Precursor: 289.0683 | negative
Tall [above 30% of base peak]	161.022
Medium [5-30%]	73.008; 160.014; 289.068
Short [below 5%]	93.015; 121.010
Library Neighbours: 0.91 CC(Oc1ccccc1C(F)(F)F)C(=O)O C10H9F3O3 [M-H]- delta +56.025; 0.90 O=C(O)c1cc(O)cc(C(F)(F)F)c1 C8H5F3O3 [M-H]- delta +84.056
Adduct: [M-H]-
Formula: C13H13F3O4
Groups: carboxylic acid; benzene ring; trifluoromethyl
Smiles: O=C(O)c1ccc(OC2CCOCC2)c(C(F)(F)F)c1
Instrument: Orbitrap ID-X, MSn scans merged into one pseudo-MS2
Collision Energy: merged NCE 20/30/40/60
